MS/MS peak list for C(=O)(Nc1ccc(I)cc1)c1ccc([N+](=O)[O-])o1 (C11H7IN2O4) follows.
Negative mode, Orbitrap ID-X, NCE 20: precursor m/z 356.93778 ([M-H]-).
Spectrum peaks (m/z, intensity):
strong (>30%): 112.00347 [C4H2NO3-] 356.93609 [C11H6IN2O4-]
medium (5-30%): 45.99294 [NO2-] 65.00273 [C4HO-] 309.93546 [C11H5INO2-]
weak (<5%): 82.00546 [C4H2O2-] 126.90464 [I-]
